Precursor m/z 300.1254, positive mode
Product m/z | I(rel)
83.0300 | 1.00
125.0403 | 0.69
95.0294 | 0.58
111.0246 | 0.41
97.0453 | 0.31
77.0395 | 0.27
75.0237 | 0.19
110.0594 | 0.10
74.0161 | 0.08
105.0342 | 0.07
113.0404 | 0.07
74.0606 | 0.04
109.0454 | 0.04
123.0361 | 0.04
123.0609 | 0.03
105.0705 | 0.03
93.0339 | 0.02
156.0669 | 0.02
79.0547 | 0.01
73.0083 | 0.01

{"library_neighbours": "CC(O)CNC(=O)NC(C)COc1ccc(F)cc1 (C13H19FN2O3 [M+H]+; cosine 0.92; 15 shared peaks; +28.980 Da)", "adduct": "[M+H]+", "candidate_formulas": "C9H22ClN5O2S (-0.5 ppm), C14H18FNO5 (+4.1 ppm), C16H23Cl2N (-8.8 ppm); 28 CHNOPSFCl formulas within 10 ppm", "formula": "C14H18FNO5", "fragments": "125.0403 C7H6FO+, 111.0246 C6H4FO+, 97.0453 C6H6F+, 95.0294 C6H4F+, 83.0300 C5H4F+", "smiles": "CCC(Oc1ccccc1F)C(=O)NC(C(=O)O)C(C)O", "name": "(2S,3R)-2-[2-(2-fluorophenoxy)butanamido]-3-hydroxybutanoic acid", "instrument": "Bruker timsTOF Pro 2", "collision_energy": "60 eV"}
